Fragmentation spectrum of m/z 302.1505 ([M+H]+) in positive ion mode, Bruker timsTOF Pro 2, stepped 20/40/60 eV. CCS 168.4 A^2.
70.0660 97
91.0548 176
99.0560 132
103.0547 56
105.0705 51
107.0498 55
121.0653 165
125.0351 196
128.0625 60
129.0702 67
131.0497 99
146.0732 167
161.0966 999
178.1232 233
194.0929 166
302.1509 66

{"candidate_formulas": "C9H25ClN5O2P (-0.7 ppm), C10H25Cl2N5O (-1.3 ppm), C16H19N3O3 (+1.9 ppm), C8H23N5O5S (+4.1 ppm); 30 CHNOPSFCl formulas within 10 ppm", "formula": "C16H19N3O3", "diagnostic_ions": "91.0548 = benzyl/tropylium; 70.0660 = pyrrolinium (proline/pyrrolidine immonium)", "rdbe": "9", "smiles": "COc1ccc(C2CCCN2C(=O)Nc2cc(C)on2)cc1"}
